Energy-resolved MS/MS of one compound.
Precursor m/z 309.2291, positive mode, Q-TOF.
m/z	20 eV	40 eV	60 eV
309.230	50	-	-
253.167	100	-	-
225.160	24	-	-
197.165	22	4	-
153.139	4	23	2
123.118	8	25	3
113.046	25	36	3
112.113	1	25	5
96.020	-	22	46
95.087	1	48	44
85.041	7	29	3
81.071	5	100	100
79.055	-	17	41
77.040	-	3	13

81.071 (C6H9+) becomes the base peak at high energy, while 253.167 (C12H21N4O2+) holds that role at low energy.
Which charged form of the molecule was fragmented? [M+H]+
Which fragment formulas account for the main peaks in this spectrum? 253.167 C12H21N4O2+; 123.118 C9H15+; 113.046 C3H5N4O+; 112.113 C7H14N+; 96.020 C3H2N3O+; 95.087 C7H11+; 81.071 C6H9+; 79.055 C6H7+
Which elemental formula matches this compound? C16H28N4O2
Known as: 1-tert-butyl-N-(1-cyclohexyl-3-hydroxypropyl)-1H-1,2,3-triazole-4-carboxamide
Best-matching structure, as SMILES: O=C(NC(CCO)C1CCCCC1)c1cn(C(C)(C)C)nn1
